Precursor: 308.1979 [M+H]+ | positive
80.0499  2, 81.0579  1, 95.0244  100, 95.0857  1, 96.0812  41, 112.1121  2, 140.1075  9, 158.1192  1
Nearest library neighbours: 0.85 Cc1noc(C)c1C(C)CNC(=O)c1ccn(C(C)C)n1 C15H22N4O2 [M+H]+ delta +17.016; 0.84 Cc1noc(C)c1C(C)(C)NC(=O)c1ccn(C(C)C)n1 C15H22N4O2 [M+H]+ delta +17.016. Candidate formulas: C16H25N3O3 (+3.4 ppm), C10H26N7O2P (+6.7 ppm), C13H29N3O3S (-7.6 ppm), C16H28ClF2N (+9.1 ppm); 15 CHNOPSFCl formulas within 10 ppm. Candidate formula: C16H25N3O3. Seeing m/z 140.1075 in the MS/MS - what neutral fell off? C8H12N2O2. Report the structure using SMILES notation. CC(C)(C)n1cc(C(=O)N2CCCC(CCC(=O)O)C2)cn1. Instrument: Bruker timsTOF Pro 2. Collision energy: 60 eV. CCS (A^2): 176.2.
